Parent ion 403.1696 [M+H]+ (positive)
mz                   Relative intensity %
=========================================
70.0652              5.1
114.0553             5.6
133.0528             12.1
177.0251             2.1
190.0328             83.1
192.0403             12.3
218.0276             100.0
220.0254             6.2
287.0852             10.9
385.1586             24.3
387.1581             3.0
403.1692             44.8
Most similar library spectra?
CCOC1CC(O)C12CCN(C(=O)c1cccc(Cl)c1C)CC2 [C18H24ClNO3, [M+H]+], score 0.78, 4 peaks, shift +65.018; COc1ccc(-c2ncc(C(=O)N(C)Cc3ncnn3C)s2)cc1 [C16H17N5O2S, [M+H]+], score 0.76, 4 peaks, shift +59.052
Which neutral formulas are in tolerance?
C11H27N6O8P (-1.2 ppm), C19H31O5PS (-1.6 ppm), C21H26N2O4S (+2.5 ppm), C11H24F2N8O4S (+3.5 ppm), C13H25F3N6O3S (-9.4 ppm); 133 CHNOPSFCl formulas within 10 ppm
What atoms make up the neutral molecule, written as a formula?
C21H26N2O4S
Class-specific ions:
70.0652 = pyrrolinium (proline/pyrrolidine immonium)
Substructures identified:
amide; alcohol; methoxy; benzene ring; pyrrolidine; thiazole
SMILES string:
COc1ccc(-c2ncc(C(=O)N3CCCC3C3COCCC3(C)O)s2)cc1
Instrument:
Bruker timsTOF Pro 2
CE:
stepped 20/40/60 eV
CCS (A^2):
199.5
